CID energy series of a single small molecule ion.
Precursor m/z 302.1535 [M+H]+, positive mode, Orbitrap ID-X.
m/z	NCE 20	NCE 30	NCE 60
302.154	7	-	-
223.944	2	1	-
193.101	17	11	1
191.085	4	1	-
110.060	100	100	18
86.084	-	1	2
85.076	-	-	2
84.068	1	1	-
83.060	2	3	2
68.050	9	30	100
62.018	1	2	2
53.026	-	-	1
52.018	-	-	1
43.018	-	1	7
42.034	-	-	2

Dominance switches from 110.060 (C6H8NO+) to 68.050 (C4H6N+) across the collision energy range.
FORMULA: C13H23N3O3S
SMILES: CCCS(=O)(=O)N1CCN(Cc2c(C)noc2C)CC1
